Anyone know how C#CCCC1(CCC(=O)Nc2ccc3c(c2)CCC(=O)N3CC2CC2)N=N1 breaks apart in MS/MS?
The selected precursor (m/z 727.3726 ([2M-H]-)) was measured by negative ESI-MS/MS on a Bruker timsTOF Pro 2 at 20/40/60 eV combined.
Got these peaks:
<pre>
93.072 Th, 8 C7H9-
147.056 Th, 4 C8H7N2O-
215.119 Th, 43 C13H15N2O-
335.176 Th, 9 C21H23N2O2-
363.183 Th, 100 C21H23N4O2-
</pre>
CCS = 272.8
